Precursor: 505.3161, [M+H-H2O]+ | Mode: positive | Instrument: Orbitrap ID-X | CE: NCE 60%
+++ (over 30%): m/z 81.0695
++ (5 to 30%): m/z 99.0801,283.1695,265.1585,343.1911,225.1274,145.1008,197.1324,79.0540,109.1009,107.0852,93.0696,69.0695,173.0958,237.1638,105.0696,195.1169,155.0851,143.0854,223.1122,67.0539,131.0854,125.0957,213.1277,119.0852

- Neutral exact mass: 522.3193
- Which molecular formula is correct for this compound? C29H46O8
- NP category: Terpenoids; Steroids
- Assigned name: 2-O-Acetyl-20-hydroxyecdysone
- Propose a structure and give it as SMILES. CC(=O)OC1CC2(C)C(CC1O)C(=O)C=C1C2CCC2(C)C(C(C)(O)C(O)CCC(C)(C)O)CCC12O
- Typical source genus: Rhaponticum
